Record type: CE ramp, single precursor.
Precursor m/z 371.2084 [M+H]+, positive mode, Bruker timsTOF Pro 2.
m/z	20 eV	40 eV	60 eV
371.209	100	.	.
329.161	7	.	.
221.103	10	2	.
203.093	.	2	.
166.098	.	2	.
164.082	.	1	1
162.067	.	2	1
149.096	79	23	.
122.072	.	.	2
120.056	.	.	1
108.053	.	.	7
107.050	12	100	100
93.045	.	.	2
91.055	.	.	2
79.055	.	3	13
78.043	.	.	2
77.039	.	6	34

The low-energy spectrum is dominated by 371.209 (C20H27N4O3+), the high-energy spectrum by 107.050 (C7H7O+).
fragments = 221.103 C10H13N4O2+; 149.096 C10H13O+; 107.050 C7H7O+; 79.055 C6H7+; 77.039 C6H5+
formula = C20H26N4O3
smiles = CC(C)Oc1cccc(CN(C)C(=O)c2ccnc(N3CCOCC3)n2)c1
name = N-methyl-2-(morpholin-4-yl)-N-{[3-(propan-2-yloxy)phenyl]methyl}pyrimidine-4-carboxamide
